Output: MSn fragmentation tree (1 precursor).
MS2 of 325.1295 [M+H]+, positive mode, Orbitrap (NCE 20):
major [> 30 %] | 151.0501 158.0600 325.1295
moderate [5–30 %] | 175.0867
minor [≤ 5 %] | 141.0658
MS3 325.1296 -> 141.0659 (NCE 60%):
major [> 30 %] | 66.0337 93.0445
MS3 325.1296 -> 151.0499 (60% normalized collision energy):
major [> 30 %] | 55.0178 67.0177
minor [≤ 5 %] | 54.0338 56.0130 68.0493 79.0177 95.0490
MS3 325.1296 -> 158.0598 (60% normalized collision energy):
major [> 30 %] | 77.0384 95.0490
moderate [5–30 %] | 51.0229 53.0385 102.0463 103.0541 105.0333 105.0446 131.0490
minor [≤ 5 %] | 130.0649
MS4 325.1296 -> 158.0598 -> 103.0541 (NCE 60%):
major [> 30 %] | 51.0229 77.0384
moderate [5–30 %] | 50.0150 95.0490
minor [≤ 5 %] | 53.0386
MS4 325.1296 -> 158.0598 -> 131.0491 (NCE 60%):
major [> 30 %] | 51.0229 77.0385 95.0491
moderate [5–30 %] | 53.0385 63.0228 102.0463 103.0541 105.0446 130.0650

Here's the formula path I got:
C17H17N4O3+ -(C10H10N2O)-> C7H7N2O2+
C17H17N4O3+ -(C7H9N3O2)-> C10H8NO+ -(C2HNO)-> C8H7+
C17H17N4O3+ -(C7H9N3O2)-> C10H8NO+ -(CHN)-> C9H7O+
{"formula": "C17H16N4O3", "smiles": "Cc1cc(=O)n(CC(=O)NCc2ccc(-c3ccoc3)nc2)cn1"}
